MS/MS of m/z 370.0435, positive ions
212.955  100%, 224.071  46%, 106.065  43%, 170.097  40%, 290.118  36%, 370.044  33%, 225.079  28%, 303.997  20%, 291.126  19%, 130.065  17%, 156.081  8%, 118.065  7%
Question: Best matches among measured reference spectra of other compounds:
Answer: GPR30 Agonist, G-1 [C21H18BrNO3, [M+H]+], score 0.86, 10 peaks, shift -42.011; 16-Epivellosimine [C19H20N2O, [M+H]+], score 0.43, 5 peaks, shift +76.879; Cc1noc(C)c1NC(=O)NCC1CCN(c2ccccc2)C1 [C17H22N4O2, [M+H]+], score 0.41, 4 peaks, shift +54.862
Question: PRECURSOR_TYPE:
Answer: [M+H]+
Question: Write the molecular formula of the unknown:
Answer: C19H16BrNO2
Question: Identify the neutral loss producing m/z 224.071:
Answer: C5H7Br
Question: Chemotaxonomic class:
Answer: Hydroquinolines
Question: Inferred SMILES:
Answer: Brc1cc2c(cc1C1Nc3ccccc3C3C=CCC31)OCO2
Question: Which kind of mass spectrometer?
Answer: Orbitrap ID-X
Question: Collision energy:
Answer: NCE 20%
